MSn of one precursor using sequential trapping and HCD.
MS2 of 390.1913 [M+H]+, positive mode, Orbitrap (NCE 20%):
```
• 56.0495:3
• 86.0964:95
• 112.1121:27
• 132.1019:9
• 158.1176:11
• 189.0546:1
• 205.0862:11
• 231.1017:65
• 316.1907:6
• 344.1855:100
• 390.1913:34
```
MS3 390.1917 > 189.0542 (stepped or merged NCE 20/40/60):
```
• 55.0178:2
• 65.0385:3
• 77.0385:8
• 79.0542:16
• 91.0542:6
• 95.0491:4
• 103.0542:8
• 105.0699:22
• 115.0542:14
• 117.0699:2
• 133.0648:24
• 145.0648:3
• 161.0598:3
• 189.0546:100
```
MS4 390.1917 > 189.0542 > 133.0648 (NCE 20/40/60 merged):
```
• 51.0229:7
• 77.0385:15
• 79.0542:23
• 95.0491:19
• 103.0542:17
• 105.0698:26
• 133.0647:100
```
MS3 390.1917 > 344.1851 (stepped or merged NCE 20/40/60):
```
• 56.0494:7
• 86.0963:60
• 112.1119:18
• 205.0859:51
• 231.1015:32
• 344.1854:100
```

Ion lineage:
C21H28NO6+ -(C10H19NO3)-> C11H9O3+ -(C2O2)-> C9H9O+
C21H28NO6+ -(CH2O2)-> C20H26NO4+
Q: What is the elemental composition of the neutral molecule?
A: C21H27NO6
Q: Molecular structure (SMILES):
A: CCCc1cc(=O)oc2cc(OC(C)C(=O)NC(CC(C)C)C(=O)O)ccc12
